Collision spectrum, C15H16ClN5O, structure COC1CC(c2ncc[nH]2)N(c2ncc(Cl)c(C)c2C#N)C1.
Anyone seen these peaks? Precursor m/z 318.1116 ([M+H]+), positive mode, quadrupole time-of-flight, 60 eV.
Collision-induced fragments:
ProductMz    int          Annotation
119.061      100.0        C7H7N2+
151.007      58.5         C7H4ClN2+
156.064      52.8
157.064      61.8
180.033      51.7         C8H7ClN3+
181.040      51.2
192.033      82.1         C9H7ClN3+
Collision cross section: 175.5
